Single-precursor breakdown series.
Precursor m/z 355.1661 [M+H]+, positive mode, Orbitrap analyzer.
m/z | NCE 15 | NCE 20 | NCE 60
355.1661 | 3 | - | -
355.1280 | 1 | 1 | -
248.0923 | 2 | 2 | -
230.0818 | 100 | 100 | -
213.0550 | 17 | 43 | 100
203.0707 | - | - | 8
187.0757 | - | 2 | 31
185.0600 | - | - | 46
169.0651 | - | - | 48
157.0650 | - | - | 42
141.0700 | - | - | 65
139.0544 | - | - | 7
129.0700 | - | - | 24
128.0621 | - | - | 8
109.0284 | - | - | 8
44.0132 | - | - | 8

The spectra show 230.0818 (C13H12NO3+) as the strongest signal at low energy, with 213.0550 (C13H9O3+) taking its place at high energy.
fragments	230.0818 C13H12NO3+; 213.0550 C13H9O3+; 187.0757 C12H11O2+; 185.0600 C12H9O2+; 169.0651 C12H9O+; 157.0650 C11H9O+; 141.0700 C11H9+
formula	C20H22N2O4
class	Benzenoids > Benzene and substituted derivatives > Biphenyls and derivatives
smiles	NC(=O)c1cccc(-c2cc(OC(=O)NC3CCCCC3)ccc2O)c1
